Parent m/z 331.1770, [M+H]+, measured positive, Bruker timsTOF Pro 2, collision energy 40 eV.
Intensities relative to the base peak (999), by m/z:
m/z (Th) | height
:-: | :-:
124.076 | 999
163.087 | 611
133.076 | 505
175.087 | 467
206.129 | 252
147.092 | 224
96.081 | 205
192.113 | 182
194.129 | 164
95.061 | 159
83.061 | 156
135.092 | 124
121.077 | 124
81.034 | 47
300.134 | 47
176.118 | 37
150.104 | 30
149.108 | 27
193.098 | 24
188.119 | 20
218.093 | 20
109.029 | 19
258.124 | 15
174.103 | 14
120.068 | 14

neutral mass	330.1692
precursor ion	C17H23N4O3+
fragments	163.087 C9H11N2O+, 133.076 C8H9N2+, 124.076 C7H10NO+
formula	C17H22N4O3
rdbe	9
groups	amide; lactam; furan; imidazole
smiles	CN1C(=O)CCC(CNC(=O)Cc2ccco2)C1c1nccn1C
